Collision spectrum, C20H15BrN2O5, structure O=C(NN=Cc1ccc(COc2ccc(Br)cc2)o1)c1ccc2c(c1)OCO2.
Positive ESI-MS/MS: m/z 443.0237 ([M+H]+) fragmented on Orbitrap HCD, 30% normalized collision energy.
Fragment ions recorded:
80.025 2 C5H4O+
106.028 20 C6H4NO+
107.036 13 C6H5NO+
123.055 6 C6H7N2O+
149.023 100 C8H5O3+
166.050 3 C8H8NO3+
271.072 3 C14H11N2O4+
272.079 91 C14H12N2O4+
